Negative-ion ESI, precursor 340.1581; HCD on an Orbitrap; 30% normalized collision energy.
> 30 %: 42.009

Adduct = [M-H]-
Candidate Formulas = C18H20FN5O (+0.6 ppm), C17H24FNO5 (+4.5 ppm), C14H29Cl2N3O2 (+5.0 ppm); 19 CHNOPSFCl formulas within 5 ppm
Formula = C18H20FN5O
Precursor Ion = C18H19FN5O-
Groups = benzene ring; aryl fluoride
Smiles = CCCn1nnnc1NCc1ccccc1OCc1ccc(F)cc1
